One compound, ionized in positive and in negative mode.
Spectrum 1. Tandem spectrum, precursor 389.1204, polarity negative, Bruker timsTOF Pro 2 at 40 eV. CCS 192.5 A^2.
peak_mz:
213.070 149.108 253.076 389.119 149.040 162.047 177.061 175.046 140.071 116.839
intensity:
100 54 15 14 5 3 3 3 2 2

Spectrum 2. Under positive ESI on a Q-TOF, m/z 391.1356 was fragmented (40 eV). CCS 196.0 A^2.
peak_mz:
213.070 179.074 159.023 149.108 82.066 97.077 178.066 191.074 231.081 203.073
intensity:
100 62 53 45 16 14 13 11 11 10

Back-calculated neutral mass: 390.1277 from 389.1204 as [M-H]-; 390.1283 from 391.1356 as [M+H]+.
{"formula": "C17H19FN6O2S", "fragments": "from the [M-H]- precursor, 213.070 C9H13N2O2S-, 162.047 C8H5FN3-, 149.108 C9H13N2-", "smiles": "CCc1nc(S(=O)(=O)Nc2ncn(-c3ccc(F)cc3)n2)cn1CC1CC1"}
